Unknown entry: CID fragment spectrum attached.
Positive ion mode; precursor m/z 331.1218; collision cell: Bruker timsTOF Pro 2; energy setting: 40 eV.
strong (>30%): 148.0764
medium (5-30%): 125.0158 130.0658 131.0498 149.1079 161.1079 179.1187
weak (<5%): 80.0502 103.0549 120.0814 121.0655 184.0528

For [M+H]+ the neutral molecule weighs 331.1218 - 1.0073 = 330.1145.
65 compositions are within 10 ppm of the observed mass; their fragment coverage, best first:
C11H19ClN8S +1.0 ppm, 100%
C18H19ClN2O2 +3.1 ppm, 100%
C13H20Cl2N6 +5.7 ppm, 100%
Tie-break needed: C18H19ClN2O2 = C13H20Cl2N6 on fragment coverage. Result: C18H19ClN2O2 (+3.1 ppm, RDBE 10).
Key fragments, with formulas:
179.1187 C10H15N2O+, loss of C8H5ClO
161.1079 C10H13N2+, loss of C8H7ClO2
149.1079 C9H13N2+, loss of C9H7ClO2
148.0764 C9H10NO+, loss of C9H10ClNO
131.0498 C9H7O+, loss of C9H13ClN2O
130.0658 C9H8N+, loss of C9H12ClNO2
125.0158 C7H6Cl+, loss of C11H14N2O2; chlorobenzyl
121.0655 C8H9O+, loss of C10H11ClN2O
120.0814 C8H10N+, loss of C10H10ClNO2
Parts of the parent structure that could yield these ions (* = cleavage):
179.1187 *N(C)C1CCOC1c1cccnc1
148.0764 *C1CCOC1c1cccnc1
125.0158 *Cc1ccccc1Cl
121.0655 *C(=O)Cc1ccccc1*
We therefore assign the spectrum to CN(C(=O)Cc1ccccc1Cl)C1CCOC1c1cccnc1, a compound of formula C18H19ClN2O2.
